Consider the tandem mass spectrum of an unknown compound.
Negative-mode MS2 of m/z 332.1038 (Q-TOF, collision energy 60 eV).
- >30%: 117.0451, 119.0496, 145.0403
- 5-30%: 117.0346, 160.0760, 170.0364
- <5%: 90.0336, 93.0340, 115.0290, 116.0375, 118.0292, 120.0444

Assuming [M-H]-, what neutral mass results? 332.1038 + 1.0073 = 333.1111 Da.
Candidate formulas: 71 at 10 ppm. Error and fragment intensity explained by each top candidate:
C9H13F2N9O3 +0.4 ppm, 100%
C19H15N3O3 -0.8 ppm, 100%
C14H16ClN7O +1.8 ppm, 100%
C13H16N7O2P +2.3 ppm, 100%
C12H15N9OS -2.9 ppm, 100%
Rather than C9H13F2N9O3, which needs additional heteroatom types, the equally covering C19H15N3O3 is selected (-0.8 ppm, RDBE 14).
With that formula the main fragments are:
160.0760 C10H10NO-, loss of C9H4N2O2
145.0403 C8H5N2O-, loss of C11H9NO2
119.0496 C8H7O-, loss of C11H7N3O2
117.0451 C7H5N2-, loss of C12H9NO3
117.0346 C8H5O-, loss of C11H9N3O2
Substructure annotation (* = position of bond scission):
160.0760 *NC(C)c1cc2ccccc2o1
145.0403 *c1n[nH]c2ccccc2c1=O
119.0496 *c1cc2ccccc2o1
117.0346 *c1cc2ccccc2o1
Annotation: CC(NC(=O)c1n[nH]c2ccccc2c1=O)c1cc2ccccc2o1, C19H15N3O3
